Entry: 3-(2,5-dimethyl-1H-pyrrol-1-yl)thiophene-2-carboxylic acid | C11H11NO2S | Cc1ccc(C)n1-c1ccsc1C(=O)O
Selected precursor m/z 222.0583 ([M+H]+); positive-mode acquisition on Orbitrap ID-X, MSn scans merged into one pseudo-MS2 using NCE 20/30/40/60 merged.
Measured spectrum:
MZ|relative abundance|annotation
89.0386|0.09|
91.0542|0.07|
117.0573|0.06|
160.0216|0.64|C9H6NS+
176.0530|0.57|C10H10NS+
189.0244|1.00|C10H7NOS+
204.0479|0.88|C11H10NOS+
222.0587|0.16|C11H12NO2S+
